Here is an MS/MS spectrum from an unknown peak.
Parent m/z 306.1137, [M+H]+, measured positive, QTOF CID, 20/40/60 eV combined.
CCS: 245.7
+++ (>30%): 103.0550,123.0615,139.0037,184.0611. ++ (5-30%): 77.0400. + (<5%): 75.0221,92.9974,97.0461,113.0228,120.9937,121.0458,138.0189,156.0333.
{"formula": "C16H16FNO4", "smiles": "CCN(C(=O)c1cc(C(=O)O)co1)C(C)c1ccc(F)cc1"}
